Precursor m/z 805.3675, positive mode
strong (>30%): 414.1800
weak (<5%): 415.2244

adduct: [2M+Na]+
formula: C23H25N3O3
instrument: Bruker timsTOF Pro 2
collision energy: 60 eV
ccs: 282.5
